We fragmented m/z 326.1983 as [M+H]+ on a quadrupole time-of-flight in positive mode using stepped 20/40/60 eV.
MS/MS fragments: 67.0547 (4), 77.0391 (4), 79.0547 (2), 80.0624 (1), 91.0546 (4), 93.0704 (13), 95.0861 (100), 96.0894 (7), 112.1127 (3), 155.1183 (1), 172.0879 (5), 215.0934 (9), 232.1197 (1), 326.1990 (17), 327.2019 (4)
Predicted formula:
C18H23N5O
Any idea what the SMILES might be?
CC(NC(=O)NC(C1CC1)C1CC1)c1cccc(-n2cncn2)c1
Annotated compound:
3-(dicyclopropylmethyl)-1-{1-[3-(1H-1,2,4-triazol-1-yl)phenyl]ethyl}urea
